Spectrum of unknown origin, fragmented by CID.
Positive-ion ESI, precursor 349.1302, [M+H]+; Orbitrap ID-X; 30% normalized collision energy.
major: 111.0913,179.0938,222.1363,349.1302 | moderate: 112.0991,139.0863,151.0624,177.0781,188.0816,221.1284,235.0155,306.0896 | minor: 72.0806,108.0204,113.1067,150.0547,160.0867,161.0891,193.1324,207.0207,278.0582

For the [M+H]+ case the neutral comes to 349.1302 - 1.0073 = 348.1229 Da.
Elemental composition C18H21ClN2O3 (-3.3 ppm, RDBE 9), picked from 45 formulas within 5 ppm.
So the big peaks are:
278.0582 C14H13ClNO3+, loss of C4H9N
235.0155 C12H8ClO3+, loss of C6H14N2
222.1363 C12H18N2O2+, loss of C6H4ClO
221.1284 C12H17N2O2+, loss of C6H5ClO
139.0863 C7H11N2O+, loss of C11H11ClO2
112.0991 C6H12N2+, loss of C12H10ClO3
111.0913 C6H11N2+, loss of C12H11ClO3
In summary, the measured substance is CCN1CCN(C(=O)c2ccc(COc3cccc(Cl)c3)o2)CC1, of composition C18H21ClN2O3.
